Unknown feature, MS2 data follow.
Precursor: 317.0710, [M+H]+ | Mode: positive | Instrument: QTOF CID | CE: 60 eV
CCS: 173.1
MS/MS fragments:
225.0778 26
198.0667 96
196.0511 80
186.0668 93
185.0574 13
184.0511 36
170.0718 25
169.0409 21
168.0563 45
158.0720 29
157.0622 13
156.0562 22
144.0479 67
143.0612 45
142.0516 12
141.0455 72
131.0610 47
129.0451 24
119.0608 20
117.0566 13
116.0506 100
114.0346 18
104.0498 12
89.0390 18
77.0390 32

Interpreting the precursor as [M+H]+ gives M = 317.0710 - 1.0073, i.e. 316.0637 Da.
80 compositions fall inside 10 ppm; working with C14H12N4O3S (+2.3 ppm; RDBE 11).
Peak-by-peak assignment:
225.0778 C12H9N4O+, loss of C2H4O2S
196.0511 C11H6N3O+, loss of C3H7NO2S
77.0390 C6H5+, loss of C8H8N4O3S; phenyl
Structural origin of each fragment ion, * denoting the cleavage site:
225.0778 *Cc1nc2c(cnn2-c2ccccc2)c(=O)[nH]1
77.0390 *c1ccccc1
Note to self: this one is O=C(O)CSCc1nc2c(cnn2-c2ccccc2)c(=O)[nH]1, C14H12N4O3S.
